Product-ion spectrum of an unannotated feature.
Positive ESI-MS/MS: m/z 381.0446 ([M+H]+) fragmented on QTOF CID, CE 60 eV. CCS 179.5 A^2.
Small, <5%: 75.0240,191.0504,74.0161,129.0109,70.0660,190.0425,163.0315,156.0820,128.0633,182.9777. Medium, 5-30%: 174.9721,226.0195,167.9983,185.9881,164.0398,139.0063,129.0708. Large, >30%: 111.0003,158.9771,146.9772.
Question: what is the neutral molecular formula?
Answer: C14H18Cl2N2O4S
Question: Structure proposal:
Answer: O=C(O)C(c1cccc(Cl)c1Cl)N1CCC(S(=O)(=O)NCC)C1
